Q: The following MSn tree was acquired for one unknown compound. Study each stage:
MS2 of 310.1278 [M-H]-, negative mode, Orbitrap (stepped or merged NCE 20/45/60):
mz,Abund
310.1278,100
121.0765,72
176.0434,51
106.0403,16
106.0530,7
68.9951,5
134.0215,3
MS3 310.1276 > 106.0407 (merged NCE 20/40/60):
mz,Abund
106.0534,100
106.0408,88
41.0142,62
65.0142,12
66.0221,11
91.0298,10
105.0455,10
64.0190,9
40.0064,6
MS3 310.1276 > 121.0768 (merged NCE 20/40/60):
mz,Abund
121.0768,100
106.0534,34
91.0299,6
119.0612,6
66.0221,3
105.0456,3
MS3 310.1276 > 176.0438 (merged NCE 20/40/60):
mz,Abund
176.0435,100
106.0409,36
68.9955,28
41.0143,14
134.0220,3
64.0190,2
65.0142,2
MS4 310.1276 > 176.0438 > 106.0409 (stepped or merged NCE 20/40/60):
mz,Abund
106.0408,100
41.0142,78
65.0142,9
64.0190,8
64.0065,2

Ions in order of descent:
C14H15F3N5- -(C9H11F3N2)-> C5H4N3-
C14H15F3N5- -(C7H6F3N3)-> C7H9N2-
C14H15F3N5- -(C8H10N2)-> C6H5F3N3- -(CHF3)-> C5H4N3-
1. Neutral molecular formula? C14H16F3N5
2. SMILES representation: n1cc[nH]c1C1CCN(c2nc(C)cc(C(F)(F)F)n2)CC1
